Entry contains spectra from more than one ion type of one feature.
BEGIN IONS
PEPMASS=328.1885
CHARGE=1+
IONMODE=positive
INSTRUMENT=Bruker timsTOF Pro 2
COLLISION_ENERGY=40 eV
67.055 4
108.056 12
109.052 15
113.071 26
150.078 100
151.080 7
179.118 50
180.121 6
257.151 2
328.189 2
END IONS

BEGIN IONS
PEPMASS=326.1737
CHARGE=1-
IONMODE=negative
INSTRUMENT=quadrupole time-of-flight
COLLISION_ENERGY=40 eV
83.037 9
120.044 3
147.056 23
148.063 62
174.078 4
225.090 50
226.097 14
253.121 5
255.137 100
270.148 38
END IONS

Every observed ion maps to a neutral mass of 327.1812 from 328.1885 as [M+H]+, 327.1810 from 326.1737 as [M-H]-.
Question: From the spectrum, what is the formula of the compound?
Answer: C16H21N7O
Question: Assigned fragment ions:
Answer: from the [M+H]+ precursor, 179.118 C10H15N2O+, 150.078 C6H8N5+, 113.071 C5H9N2O+, 67.055 C5H7+
Question: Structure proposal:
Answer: c1nc2nc(C)cc(NC3CCC(Cc4nnc(CC)o4)C3)n2n1
